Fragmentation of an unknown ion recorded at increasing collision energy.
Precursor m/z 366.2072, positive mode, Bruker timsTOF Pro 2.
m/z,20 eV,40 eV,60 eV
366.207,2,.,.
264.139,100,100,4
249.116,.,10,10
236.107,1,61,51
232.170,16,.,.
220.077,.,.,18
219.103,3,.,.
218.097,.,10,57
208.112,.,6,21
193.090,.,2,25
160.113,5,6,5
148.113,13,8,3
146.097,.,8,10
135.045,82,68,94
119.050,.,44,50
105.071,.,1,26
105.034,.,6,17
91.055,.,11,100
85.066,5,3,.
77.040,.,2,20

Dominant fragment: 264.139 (C18H18NO+) at low energy, 91.055 (C7H7+) at high energy.
State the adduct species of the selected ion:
[M+H]+
What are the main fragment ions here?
264.139 C18H18NO+; 236.107 C16H14NO+; 232.170 C15H22NO+; 220.077 C15H10NO+; 218.097 C16H12N+; 208.112 C15H14N+; 193.090 C14H11N+; 148.113 C10H14N+
Molecular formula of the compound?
C23H27NO3
Structure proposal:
Cc1ccc2c(c1)N(C(=O)c1ccccc1COC1CCOCC1)CCC2
